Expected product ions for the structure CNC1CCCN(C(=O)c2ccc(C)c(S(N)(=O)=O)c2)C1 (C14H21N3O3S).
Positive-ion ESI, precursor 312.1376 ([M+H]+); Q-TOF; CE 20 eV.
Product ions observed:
198.0224[45] 200.0208[3] 200.1074[3] 281.0956[86] 283.0959[7] 312.1378[100]
Ion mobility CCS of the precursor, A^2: 178.0
